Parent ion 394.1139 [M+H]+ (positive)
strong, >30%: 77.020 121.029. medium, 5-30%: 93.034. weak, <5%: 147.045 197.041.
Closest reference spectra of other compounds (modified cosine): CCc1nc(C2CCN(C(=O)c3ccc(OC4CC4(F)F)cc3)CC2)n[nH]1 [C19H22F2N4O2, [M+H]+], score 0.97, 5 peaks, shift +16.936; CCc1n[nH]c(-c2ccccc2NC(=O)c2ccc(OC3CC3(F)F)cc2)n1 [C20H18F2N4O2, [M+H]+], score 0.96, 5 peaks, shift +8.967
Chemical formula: C19H18ClF2N3O2
Product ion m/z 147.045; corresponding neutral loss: C10H12ClF2N3
Q: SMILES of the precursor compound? O=C(c1ccc(OC2CC2(F)F)cc1)N1CCC(c2ncc(Cl)cn2)CC1
Instrument: Bruker timsTOF Pro 2
CE: 60 eV
CCS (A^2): 197.4
